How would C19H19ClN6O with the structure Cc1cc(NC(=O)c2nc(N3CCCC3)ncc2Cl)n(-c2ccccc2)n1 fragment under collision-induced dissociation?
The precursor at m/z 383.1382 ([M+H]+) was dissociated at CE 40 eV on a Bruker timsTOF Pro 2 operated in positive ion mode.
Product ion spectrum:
               Mass  relative abundance
=======================================
            131.062                   2
            142.018                  31
            159.056                   3
            182.049                  10
            184.064                  53
            200.082                 100
